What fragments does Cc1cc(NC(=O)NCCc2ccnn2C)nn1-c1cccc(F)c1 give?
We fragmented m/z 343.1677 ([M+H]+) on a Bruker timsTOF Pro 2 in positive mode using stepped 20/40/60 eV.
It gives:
| m/z | rel. int. | ion |
|---|---|---|
| 82.0653 | 38 |  |
| 97.0768 | 109 | C5H9N2+ |
| 109.0769 | 915 |  |
| 126.1036 | 269 | C6H12N3+ |
| 135.0489 | 121 |  |
| 136.0562 | 53 |  |
| 148.0567 | 176 |  |
| 149.0550 | 87 |  |
| 150.0668 | 83 | C7H8N3O+ |
| 151.0682 | 79 |  |
| 152.0813 | 134 | C7H10N3O+ |
| 175.0665 | 64 | C10H8FN2+ |
| 192.0941 | 999 | C10H11FN3+ |
| 218.0731 | 812 | C11H9FN3O+ |
| 235.0994 | 134 | C11H12FN4O+ |
| 343.1686 | 620 | C17H20FN6O+ |
